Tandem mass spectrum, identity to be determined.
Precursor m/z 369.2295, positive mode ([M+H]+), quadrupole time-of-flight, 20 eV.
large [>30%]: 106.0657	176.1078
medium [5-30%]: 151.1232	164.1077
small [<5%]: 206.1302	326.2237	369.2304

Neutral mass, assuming [M+H]+: 369.2295 - 1.0073 = 368.2222 Da.
Considering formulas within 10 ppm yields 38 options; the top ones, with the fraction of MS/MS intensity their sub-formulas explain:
C18H29FN4O3 -0.4 ppm, 100%
C19H33N2O3P -1.8 ppm, 100%
C20H33ClN2O2 -2.3 ppm, 100%
C21H28N4O2 +2.7 ppm, 100%
Coverage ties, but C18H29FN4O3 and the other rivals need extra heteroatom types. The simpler C21H28N4O2 is right (+2.7 ppm; RDBE 10).
Assign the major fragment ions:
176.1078 C11H14NO+, loss of C10H15N3O
164.1077 C10H14NO+, loss of C11H15N3O
151.1232 C9H15N2+, loss of C12H14N2O2
106.0657 C7H8N+, loss of C14H21N3O2
Likely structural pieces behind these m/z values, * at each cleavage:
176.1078 *Cc1ccc(NC(=O)C(C)C)cc1
164.1077 *c1ccc(NC(=O)C(C)C)cc1
151.1232 *N1CCC(n2cccc2)CC1
Conclusion: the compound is CC(C)C(=O)Nc1ccc(CNC(=O)N2CCC(n3cccc3)CC2)cc1, formula C21H28N4O2.
